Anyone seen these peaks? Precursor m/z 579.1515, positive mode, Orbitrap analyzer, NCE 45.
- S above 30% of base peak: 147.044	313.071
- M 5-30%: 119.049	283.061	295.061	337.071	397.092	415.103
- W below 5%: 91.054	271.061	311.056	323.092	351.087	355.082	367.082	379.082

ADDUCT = [M+H]+
NEUTRAL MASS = 578.1424
PRECURSOR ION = C30H27O12+
FRAGMENTS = 313.071 C17H13O6+, 295.061 C17H11O5+, 283.061 C16H11O5+, 147.044 C9H7O2+, 119.049 C8H7O+
DIAGNOSTIC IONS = 147.044 = coumaroyl acylium
FORMULA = C30H26O12
RDBE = 18
CLASS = Phenylpropanoids and polyketides / Flavonoids
NP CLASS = Shikimates and Phenylpropanoids; Flavonoids; Flavones
GROUPS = ester; phenol; alcohol; benzene ring
SMILES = O=C(C=Cc1ccc(O)cc1)OC1C(c2c(O)cc(O)c3c(=O)cc(-c4ccc(O)cc4)oc23)OC(CO)C(O)C1O
NAME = Vitexin 2''-O-p-coumarate
MAIN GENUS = Trigonella
